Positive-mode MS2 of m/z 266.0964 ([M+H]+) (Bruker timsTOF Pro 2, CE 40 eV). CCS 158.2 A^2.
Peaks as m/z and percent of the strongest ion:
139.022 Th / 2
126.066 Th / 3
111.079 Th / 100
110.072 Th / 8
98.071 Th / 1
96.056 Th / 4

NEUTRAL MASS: 265.0885
FORMULA: C12H15N3O2S
FRAGMENTS: 110.072 C5H8N3+; 96.056 C4H6N3+
SMILES: Cc1ccc(S(=O)(=O)Cc2nnc(C)n2C)cc1
